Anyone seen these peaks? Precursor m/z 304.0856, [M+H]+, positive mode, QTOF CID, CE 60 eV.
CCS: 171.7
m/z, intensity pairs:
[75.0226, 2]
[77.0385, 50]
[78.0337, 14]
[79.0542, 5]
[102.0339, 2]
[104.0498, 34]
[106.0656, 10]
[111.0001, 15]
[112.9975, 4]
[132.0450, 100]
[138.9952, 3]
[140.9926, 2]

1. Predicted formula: C15H14ClN3O2
2. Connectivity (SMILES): NC(=O)Nc1cccc(CNC(=O)c2ccc(Cl)cc2)c1
